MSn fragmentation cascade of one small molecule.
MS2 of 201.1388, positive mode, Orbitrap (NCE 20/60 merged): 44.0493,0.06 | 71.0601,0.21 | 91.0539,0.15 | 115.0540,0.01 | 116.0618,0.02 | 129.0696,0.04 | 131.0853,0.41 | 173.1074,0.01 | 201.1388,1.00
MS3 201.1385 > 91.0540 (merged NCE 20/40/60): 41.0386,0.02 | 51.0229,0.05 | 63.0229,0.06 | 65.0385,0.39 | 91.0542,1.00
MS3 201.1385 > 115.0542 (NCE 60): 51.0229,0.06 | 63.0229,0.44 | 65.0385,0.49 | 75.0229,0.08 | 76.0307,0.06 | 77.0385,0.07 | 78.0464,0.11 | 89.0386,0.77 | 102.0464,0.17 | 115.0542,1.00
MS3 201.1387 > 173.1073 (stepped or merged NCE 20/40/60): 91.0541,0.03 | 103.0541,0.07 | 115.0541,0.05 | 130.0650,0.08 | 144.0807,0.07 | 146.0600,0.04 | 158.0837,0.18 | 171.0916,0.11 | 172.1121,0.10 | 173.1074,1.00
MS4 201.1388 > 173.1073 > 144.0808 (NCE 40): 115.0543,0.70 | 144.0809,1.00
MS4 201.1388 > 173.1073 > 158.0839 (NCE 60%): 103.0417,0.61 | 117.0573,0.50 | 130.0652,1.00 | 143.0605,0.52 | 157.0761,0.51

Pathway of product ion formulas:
C13H17N2+ -(C6H10N2)-> C7H7+
C13H17N2+ -(C4H10N2)-> C9H7+
C13H17N2+ -(C2H4)-> C11H13N2+ -(CH3N)-> C10H10N+
C13H17N2+ -(C2H4)-> C11H13N2+ -(CH3)-> C10H10N2+
1. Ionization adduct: [M+H]+
2. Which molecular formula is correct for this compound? C13H16N2
3. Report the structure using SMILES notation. c1ccc2c(c1)CCCC2C1=NCCN1
4. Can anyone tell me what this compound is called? Lopac-T-4264
